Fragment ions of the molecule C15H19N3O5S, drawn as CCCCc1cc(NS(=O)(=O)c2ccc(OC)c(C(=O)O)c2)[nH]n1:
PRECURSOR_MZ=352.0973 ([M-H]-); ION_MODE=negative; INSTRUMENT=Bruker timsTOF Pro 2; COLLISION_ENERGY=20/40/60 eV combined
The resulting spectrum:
m/z 105.035: 2 <C7H5O->;
m/z 107.051: 14 <C7H7O->;
m/z 121.030: 5 <C7H5O2->;
m/z 137.095: 2;
m/z 138.104: 31 <C7H12N3->;
m/z 139.994: 3;
m/z 141.001: 5 <C6H5O2S->;
m/z 171.012: 100 <C7H7O3S->;
m/z 308.108: 5 <C14H18N3O3S->;
m/z 352.098: 8 <C15H18N3O5S->
Collision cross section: 184.5
